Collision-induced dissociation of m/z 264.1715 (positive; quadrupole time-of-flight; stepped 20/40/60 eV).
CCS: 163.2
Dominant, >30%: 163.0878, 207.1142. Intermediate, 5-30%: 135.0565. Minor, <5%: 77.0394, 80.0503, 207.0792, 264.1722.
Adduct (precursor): [M+H]+. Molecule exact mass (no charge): 263.1634. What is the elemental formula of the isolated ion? C14H22N3O2+. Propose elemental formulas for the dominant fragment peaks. 207.1142 C11H15N2O2+; 163.0878 C9H11N2O+; 135.0565 C7H7N2O+. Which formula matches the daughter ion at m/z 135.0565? C7H7N2O+. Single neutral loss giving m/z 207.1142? C3H7N. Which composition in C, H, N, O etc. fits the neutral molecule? C14H21N3O2. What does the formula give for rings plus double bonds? 6. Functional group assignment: amide; pyrazole. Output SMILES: CCn1nc(C(=O)NC2CC2)c2c1C(C)OC(C)C2. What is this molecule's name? rac-(5R,7S)-N-cyclopropyl-1-ethyl-5,7-dimethyl-1H,4H,5H,7H-pyrano[3,4-c]pyrazole-3-carboxamide.
